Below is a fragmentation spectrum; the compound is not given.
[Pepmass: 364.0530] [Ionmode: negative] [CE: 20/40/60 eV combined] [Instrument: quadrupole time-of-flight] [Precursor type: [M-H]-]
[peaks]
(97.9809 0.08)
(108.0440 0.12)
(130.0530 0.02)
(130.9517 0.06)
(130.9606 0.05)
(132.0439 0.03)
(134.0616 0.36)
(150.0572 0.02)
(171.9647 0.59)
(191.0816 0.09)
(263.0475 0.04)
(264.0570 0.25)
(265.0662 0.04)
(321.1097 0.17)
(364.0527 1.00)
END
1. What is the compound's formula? C14H15N5O3S2
2. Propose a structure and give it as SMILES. CNC(=O)C1CN(C(=O)CSc2nnc(N)s2)c2ccccc2O1
